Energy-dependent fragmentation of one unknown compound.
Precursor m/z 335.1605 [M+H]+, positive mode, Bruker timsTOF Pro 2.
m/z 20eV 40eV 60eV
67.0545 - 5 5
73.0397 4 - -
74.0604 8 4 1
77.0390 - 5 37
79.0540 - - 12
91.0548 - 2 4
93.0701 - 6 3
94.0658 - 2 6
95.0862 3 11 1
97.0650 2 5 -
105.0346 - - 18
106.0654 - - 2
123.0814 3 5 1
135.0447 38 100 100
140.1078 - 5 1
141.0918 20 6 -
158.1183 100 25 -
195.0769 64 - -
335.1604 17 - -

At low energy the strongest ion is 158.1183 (C8H16NO2+), but at high energy 135.0447 (C8H7O2+) outgrows it.
{"fragments": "195.0769 C9H11N2O3+; 158.1183 C8H16NO2+; 141.0918 C8H13O2+; 135.0447 C8H7O2+; 105.0346 C7H5O+; 95.0862 C7H11+; 79.0540 C6H7+; 77.0390 C6H5+", "formula": "C17H22N2O5", "smiles": "C1OCCC12CC(NC(=O)NCc1ccc3c(c1)OCO3)CCO2"}
